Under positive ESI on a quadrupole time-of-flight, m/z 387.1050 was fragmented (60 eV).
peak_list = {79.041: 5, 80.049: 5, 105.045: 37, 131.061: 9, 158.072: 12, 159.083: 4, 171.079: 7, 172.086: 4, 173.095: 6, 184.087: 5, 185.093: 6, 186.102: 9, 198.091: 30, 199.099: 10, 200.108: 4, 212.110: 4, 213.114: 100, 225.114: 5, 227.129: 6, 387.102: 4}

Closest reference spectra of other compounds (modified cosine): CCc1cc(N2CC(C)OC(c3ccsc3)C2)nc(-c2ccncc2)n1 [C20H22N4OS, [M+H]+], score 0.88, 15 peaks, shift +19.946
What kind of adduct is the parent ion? [M+H]+
Formulas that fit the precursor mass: C19H19ClN4OS (+2.4 ppm), C12H16ClFN10S (+6.4 ppm), C15H25F2O3PS2 (+6.8 ppm), C12H15F5N6OS (+7.5 ppm); 178 CHNOPSFCl formulas within 10 ppm
Suggest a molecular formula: C19H19ClN4OS
Identify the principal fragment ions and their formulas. 213.114 C12H13N4+; 186.102 C11H12N3+; 158.072 C9H8N3+; 131.061 C8H7N2+; 105.045 C6H5N2+
Proposed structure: CCc1cc(N2CCOC(c3ccc(Cl)s3)C2)nc(-c2ccncc2)n1
